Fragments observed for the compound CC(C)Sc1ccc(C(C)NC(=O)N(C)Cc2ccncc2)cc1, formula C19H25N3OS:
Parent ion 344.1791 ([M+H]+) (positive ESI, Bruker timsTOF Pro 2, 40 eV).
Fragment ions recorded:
BIG PEAKS, >30%: 137.043 [C8H9S+]. MID-SIZE PEAKS, 5-30%: 179.090 [C11H15S+]; 121.077 [C7H9N2+]; 135.027 [C8H7S+]. SMALL PEAKS, <5%: 103.055 [C8H7+]; 104.062 [C8H8+]; 109.011 [C6H5S+].
Collision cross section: 179.3
